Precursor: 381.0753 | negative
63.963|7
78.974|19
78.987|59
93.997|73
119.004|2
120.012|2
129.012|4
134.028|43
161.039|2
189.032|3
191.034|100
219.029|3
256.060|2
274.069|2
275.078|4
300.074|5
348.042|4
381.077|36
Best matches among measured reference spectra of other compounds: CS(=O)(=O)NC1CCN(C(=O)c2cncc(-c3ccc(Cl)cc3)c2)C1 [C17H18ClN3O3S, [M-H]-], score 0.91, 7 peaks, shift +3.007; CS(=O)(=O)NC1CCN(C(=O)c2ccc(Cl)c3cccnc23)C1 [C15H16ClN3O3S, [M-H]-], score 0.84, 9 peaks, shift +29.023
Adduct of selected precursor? [M-H]-
Which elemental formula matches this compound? C17H19FN2O3S2
Elucidated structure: Cc1cc(C(=O)N2CCC(NS(C)(=O)=O)C2)sc1-c1ccc(F)cc1
Instrument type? Bruker timsTOF Pro 2
Energy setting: 40 eV
Collision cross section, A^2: 197.7
